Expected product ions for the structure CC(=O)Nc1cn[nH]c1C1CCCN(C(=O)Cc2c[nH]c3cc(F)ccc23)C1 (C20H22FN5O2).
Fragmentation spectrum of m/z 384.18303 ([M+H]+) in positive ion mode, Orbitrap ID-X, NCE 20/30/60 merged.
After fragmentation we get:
70.06514 136 = C4H8N+ / 98.07132 56 = C4H8N3+ / 121.07616 37 = C7H9N2+ / 133.07617 62 = C8H9N2+ / 140.08202 51 = C6H10N3O+ / 148.05582 745 = C9H7FN+ / 150.10272 113 = C8H12N3+ / 167.12938 121 = C8H15N4+ / 176.05084 335 = C10H7FNO+ / 180.11341 59 = C9H14N3O+ / 191.12932 70 = C10H15N4+ / 192.11340 43 = C10H14N3O+ / 209.13996 999 = C10H17N4O+ / 306.16164 51 / 342.17254 106 = C18H21FN5O+ / 384.18267 240 = C20H23FN5O2+
